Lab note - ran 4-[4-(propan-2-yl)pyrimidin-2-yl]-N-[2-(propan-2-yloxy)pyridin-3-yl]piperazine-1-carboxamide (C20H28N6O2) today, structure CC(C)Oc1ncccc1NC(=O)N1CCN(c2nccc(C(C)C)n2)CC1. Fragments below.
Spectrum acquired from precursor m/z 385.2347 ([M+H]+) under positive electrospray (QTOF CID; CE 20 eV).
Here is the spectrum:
137.0349 11
179.0818 2
207.1610 100
233.1401 12
343.1877 8
385.2348 8
CCS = 185.4
